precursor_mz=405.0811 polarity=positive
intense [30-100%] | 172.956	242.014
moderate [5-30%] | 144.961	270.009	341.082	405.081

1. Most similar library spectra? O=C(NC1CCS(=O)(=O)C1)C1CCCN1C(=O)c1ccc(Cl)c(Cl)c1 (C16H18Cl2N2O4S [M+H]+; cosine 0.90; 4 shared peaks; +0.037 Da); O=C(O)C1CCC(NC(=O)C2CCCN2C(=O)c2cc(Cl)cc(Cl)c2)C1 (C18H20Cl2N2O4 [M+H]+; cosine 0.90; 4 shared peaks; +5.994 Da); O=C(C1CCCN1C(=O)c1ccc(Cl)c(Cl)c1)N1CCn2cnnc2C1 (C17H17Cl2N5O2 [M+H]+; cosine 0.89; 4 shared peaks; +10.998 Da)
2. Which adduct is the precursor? [M+H]+
3. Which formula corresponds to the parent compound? C17H22Cl2N2O3S
4. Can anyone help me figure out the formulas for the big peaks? 341.082 C16H19Cl2N2O2+; 270.009 C12H10Cl2NO2+; 242.014 C11H10Cl2NO+; 144.961 C6H3Cl2+
5. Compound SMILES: c1c(Cl)cc(C(=O)N2CCCC2C(=O)NC(C)CCS(C)=O)cc1Cl
6. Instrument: Bruker timsTOF Pro 2
7. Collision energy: stepped 20/40/60 eV
8. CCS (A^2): 192.8
